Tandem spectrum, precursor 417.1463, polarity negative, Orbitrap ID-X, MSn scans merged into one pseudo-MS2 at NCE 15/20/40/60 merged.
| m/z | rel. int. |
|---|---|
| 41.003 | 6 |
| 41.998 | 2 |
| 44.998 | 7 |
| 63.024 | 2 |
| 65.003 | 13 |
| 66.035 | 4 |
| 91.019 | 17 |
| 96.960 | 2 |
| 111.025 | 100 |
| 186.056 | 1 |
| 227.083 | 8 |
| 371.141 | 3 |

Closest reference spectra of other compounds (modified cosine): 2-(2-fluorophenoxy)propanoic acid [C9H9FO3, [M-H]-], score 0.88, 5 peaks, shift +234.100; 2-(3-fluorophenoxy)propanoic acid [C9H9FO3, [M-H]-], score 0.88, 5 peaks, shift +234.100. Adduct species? [M+HCOO]-. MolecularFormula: C20H21FN2O4. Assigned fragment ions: 227.083 C13H11N2O2-, 111.025 C6H4FO-, 91.019 C6H3O-, 66.035 C4H4N-, 65.003 C4HO-, 44.998 CHO2-, 41.003 C2HO-. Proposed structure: O=C(OC)C1CC(Oc2ccccc2F)CN1C(=O)Nc1cccc(C)c1.
